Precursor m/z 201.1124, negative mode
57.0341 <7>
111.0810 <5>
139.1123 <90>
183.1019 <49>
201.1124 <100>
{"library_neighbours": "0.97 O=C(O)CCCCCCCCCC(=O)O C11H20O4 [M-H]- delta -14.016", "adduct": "[M-H]-", "formula": "C10H18O4", "rdbe": "2", "smiles": "O=C(O)CCCCCCCCC(=O)O", "name": "sebacic acid", "instrument": "Orbitrap ID-X", "collision_energy": "stepped or merged NCE 20/30/60"}
